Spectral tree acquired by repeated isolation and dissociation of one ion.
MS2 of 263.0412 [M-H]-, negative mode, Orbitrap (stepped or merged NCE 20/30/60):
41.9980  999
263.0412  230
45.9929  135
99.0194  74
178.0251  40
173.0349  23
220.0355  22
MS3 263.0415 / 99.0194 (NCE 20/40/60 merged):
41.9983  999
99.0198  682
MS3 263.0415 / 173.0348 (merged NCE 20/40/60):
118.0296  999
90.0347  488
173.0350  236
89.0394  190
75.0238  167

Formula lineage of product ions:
C10H7N4O5-, minus C7H4N2O3 gives C3H3N2O2-
C10H7N4O5-, minus CH2N2O3 gives C9H5N2O2-
Formula	C10H8N4O5
Smiles	O=C1CN(N=CC=Cc2ccc([N+](=O)[O-])o2)C(=O)N1
Name	Furagin
